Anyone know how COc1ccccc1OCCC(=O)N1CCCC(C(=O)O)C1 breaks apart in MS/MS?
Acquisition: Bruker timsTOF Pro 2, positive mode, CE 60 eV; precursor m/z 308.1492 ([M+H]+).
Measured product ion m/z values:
82.065 8
84.081 100
110.097 8
112.076 15
121.029 19
122.037 35
128.071 11
156.102 4
CCS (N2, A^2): 169.8
